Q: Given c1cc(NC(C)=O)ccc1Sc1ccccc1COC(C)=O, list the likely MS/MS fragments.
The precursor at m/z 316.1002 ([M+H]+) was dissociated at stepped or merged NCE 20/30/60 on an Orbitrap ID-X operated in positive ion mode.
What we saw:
SHORT, <5%: 199.0450 [C12H9NS+],121.0103 [C7H5S+],254.0635 [C15H12NOS+],213.0369 [C13H9OS+]
MEDIUM, 5-30%: 197.0420 [C13H9S+],180.0807,181.0885,238.0685 [C15H12NS+],43.0178 [C2H3O+]
TALL, >30%: 214.0685 [C13H12NS+],256.0791 [C15H14NOS+],212.0529 [C13H10NS+]
